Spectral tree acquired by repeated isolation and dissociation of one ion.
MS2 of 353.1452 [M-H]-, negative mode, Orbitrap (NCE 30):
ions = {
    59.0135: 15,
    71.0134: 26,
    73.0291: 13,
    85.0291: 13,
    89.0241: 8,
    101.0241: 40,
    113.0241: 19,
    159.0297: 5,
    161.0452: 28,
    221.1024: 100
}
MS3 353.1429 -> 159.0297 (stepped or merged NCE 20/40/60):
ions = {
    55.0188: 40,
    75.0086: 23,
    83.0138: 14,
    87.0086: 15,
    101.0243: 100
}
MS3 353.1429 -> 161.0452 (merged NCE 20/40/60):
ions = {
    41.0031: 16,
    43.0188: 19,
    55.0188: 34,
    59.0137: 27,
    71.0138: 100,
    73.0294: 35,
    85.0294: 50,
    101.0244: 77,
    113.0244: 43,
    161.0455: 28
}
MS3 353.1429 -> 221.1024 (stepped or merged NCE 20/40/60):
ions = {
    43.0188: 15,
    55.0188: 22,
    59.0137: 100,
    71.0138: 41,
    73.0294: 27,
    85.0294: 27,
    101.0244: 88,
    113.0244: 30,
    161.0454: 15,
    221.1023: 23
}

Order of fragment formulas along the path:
C14H25O10- -(C8H18O5)-> C6H7O5-
C14H25O10- -(C8H16O5)-> C6H9O5-
C14H25O10- -(C5H8O4)-> C9H17O6-
Q: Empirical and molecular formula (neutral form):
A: C14H26O10
Q: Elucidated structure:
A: CCCOC1OC(CO)C(O)C(O)C1OC1OCC(O)C(O)C1O
